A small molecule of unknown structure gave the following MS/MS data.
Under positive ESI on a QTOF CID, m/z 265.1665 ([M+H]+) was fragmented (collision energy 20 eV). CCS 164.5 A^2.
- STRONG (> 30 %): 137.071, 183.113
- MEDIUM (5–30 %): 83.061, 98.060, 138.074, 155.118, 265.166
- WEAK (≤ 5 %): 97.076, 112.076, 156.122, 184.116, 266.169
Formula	C13H20N4O2
Smiles	Cc1cnn(CCC(=O)N2CCNC(=O)C2(C)C)c1
